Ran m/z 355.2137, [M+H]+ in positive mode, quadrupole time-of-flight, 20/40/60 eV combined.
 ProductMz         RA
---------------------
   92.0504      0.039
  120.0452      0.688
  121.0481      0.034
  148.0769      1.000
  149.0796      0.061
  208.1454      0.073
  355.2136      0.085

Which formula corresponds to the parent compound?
C20H26N4O2
Connectivity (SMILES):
n1nc(C23CCCC2CN(C(=O)c2cc[nH]c2C2CCC2)C3)oc1CC
